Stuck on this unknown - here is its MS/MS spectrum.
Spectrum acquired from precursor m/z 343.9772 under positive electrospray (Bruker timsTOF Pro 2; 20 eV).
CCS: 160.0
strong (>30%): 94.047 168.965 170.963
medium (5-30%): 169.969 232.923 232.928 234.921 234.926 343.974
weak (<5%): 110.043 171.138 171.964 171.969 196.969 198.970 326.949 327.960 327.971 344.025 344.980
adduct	[M+H]+
formula	C10H12BrF2NO3S
smiles	Cc1c(Br)cccc1S(=O)(=O)NCC(F)(F)CO
